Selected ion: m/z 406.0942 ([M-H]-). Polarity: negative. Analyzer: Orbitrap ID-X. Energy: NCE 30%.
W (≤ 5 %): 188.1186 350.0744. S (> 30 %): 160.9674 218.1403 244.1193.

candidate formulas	C15H17N7O5S (+0.7 ppm), C16H18F4N3O3P (-1.8 ppm), C17H19Cl2N7O (-3.3 ppm), C16H18FN7OS2 (+4.0 ppm); 91 CHNOPSFCl formulas within 5 ppm
formula	C17H19Cl2N7O
fragments	244.1193 C12H14N5O-; 218.1403 C11H16N5-; 160.9674 C5H3Cl2N2-
class	Organoheterocyclic compounds > Pyrazolopyridines
smiles	Cc1nn(C)c2nc(NNC(=O)Nc3cc(Cl)nc(Cl)c3)cc(C(C)C)c12
